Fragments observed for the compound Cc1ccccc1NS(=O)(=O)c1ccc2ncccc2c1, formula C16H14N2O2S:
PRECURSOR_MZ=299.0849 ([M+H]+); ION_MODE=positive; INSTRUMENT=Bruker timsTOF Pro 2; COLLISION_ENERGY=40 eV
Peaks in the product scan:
102.047 2
106.066 7 C7H8N+
107.073 14 C7H9N+
129.058 100 C9H7N+
Ion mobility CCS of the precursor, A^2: 170.7
